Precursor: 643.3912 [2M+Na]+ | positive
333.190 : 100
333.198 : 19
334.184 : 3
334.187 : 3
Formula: C15H26N4O3
Fragments: 333.190 C15H26N4NaO3+
Instrument: Bruker timsTOF Pro 2
Collision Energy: 20 eV
Ccs: 247.3
